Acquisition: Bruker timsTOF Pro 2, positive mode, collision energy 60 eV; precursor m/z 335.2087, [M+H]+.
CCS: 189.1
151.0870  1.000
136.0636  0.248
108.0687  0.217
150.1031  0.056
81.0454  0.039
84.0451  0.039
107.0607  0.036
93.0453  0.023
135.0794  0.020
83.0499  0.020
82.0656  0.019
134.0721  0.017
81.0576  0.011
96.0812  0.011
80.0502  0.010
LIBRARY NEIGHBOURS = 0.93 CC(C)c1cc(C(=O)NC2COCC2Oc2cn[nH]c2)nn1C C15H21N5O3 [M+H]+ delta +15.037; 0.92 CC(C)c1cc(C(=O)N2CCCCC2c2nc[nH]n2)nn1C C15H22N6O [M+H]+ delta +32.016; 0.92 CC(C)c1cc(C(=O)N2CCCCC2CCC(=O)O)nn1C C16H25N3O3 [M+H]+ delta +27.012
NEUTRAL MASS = 334.2005
CANDIDATE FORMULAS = C17H26N4O3 (+2.8 ppm), C15H23FN8 (-4.6 ppm), C10H23FN10O2 (+7.4 ppm), C17H29ClF2N2 (+8.1 ppm); 19 CHNOPSFCl formulas within 10 ppm
FORMULA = C17H26N4O3
SMILES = CC(C)c1cc(C(=O)NC2CCN(C3CCOCC3)C2=O)nn1C
NAME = 1-methyl-N-[1-(oxan-4-yl)-2-oxopyrrolidin-3-yl]-5-(propan-2-yl)-1H-pyrazole-3-carboxamide
